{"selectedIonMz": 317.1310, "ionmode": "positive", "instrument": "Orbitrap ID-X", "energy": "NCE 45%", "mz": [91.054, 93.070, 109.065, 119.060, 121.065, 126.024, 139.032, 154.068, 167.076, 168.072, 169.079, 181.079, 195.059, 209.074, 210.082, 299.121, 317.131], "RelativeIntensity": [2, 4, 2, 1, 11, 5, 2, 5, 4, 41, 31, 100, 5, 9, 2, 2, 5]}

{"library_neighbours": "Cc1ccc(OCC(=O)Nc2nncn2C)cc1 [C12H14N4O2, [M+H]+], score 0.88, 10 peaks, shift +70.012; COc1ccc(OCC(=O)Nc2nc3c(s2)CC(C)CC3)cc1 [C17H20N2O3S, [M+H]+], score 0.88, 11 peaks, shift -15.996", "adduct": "[M+H]+", "formula": "C17H20N2O2S", "fragments": "209.074 C10H13N2OS+; 181.079 C9H13N2S+; 169.079 C8H13N2S+; 168.072 C8H12N2S+; 121.065 C8H9O+", "rdbe": "9", "groups": "amide, benzene ring, thiazole", "smiles": "Cc1cccc(OCC(=O)Nc2nc3c(s2)CCC(C)C3)c1"}
